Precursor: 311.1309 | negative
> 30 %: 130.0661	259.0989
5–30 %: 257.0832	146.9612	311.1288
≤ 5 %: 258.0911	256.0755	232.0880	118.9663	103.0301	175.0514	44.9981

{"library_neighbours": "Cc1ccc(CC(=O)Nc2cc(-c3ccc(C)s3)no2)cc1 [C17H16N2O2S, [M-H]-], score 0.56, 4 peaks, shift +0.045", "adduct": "[M-H]-", "candidate_formulas": "C13H22F2O6 (-0.9 ppm), C9H18F6N4O (-1.0 ppm), C10H25N4O3PS (-1.0 ppm), C17H17FN4O (-1.5 ppm), C20H16N4 (+2.2 ppm); 19 CHNOPSFCl formulas within 5 ppm", "formula": "C17H17FN4O", "groups": "methoxy; benzene ring; pyridine; pyrimidine; aryl fluoride", "smiles": "COC(C)(CNc1ncnc2ncccc12)c1ccccc1F", "instrument": "Orbitrap ID-X, MSn scans merged into one pseudo-MS2", "collision_energy": "merged NCE 20/30/40/60"}
